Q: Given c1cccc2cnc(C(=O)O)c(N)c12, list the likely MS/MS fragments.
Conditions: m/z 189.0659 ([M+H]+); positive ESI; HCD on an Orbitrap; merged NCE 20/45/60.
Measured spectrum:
tall [> 30 %]:
116.0496, 189.0659 [C10H9N2O2+]
medium [5–30 %]:
89.0387, 134.0602, 143.0605 [C9H7N2+], 144.0445 [C9H6NO+], 161.0710 [C9H9N2O+]
short [≤ 5 %]:
142.0529 [C9H6N2+]
